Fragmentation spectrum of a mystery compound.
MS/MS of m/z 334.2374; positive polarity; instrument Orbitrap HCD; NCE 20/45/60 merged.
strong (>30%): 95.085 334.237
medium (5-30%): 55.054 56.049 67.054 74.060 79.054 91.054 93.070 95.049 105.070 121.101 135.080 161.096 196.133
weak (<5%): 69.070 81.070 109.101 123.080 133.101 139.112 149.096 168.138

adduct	[M+H]+
formula	C20H31NO3
smiles	Cc1cccc(C)c1OCC(O)CNC1CCCC12CCOCC2
